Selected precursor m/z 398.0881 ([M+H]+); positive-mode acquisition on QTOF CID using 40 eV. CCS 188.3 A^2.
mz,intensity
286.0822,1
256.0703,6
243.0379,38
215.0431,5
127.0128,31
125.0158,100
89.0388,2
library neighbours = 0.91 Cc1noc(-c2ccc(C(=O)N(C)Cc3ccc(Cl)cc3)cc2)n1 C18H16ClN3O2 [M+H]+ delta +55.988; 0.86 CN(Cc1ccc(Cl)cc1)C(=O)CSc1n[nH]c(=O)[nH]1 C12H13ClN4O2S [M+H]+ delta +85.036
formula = C18H15ClF3N3O2
smiles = CN(Cc1ccccc1Cl)C(=O)c1ccc2c(c1)[nH]c(=O)n2CC(F)(F)F
